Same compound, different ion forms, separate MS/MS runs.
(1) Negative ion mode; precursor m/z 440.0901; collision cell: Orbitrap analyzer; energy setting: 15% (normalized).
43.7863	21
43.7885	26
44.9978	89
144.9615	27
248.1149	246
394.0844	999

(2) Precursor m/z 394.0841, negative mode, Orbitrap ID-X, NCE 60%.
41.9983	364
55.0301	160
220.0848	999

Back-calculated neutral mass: 395.0919 from 440.0901 as [M+HCOO]-, 395.0914 from 394.0841 as [M-H]-.
{"formula": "C17H19Cl2N5O2", "fragments": "from the [M+HCOO]- precursor, 394.0844 C17H18Cl2N5O2-; 248.1149 C11H14N5O2-", "smiles": "Cc1nnc(CNC(=O)C2CCCN2C(=O)c2cc(Cl)ccc2Cl)n1C", "name": "1-(2,5-dichlorobenzoyl)-N-[(4,5-dimethyl-4H-1,2,4-triazol-3-yl)methyl]pyrrolidine-2-carboxamide"}
